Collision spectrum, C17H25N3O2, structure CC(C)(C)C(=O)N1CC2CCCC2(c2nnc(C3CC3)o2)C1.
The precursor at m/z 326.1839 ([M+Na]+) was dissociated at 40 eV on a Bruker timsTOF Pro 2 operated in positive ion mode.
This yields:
peak 326.186 250 "C17H25N3NaO2+"
peak 174.066 333 "C9H8N3O+"
peak 165.100 241
peak 153.103 304
peak 135.056 795 "C7H7N2O+"
peak 117.046 999 "C7H5N2+"
peak 90.035 450
